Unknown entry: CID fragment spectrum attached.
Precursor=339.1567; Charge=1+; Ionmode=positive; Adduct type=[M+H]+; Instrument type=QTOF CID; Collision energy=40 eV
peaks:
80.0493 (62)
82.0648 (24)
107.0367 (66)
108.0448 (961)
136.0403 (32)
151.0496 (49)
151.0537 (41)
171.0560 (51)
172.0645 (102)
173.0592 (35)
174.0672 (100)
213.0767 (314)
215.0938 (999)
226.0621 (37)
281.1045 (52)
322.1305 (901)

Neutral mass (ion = [M+H]+): 339.1567 - 1.0073 = 338.1494 Da.
54 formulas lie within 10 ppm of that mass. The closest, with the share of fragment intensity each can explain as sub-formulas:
C17H18N6O2 +0.9 ppm, 100%
C12H21F3N6S -1.9 ppm, 99%
C16H22N2O6 +4.8 ppm, 97%
Assigning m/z 136.0403 as C7H6NO2+ works for C17H18N6O2; the same peak has no subformula in C12H21F3N6S.
With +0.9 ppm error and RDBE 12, C17H18N6O2 fits the fragments better than the alternatives.
The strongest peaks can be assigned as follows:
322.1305 C17H16N5O2+, loss of ammonia (H3N)
215.0938 C11H11N4O+, loss of C6H8N2O
213.0767 C11H9N4O+, loss of C6H10N2O
108.0448 C6H6NO+, loss of C11H13N5O
80.0493 C5H6N+, loss of C12H13N5O2
Formula C17H18N6O2 - structure Cc1cc(C)n(-c2ccc(NC(=O)c3cc(C(N)=O)cn3C)cn2)n1.
